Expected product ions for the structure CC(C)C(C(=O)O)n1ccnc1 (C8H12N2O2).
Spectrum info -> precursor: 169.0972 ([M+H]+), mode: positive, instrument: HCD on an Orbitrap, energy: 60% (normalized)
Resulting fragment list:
42.0337 75
45.0334 44
55.0540 50
59.0489 113
69.0444 999
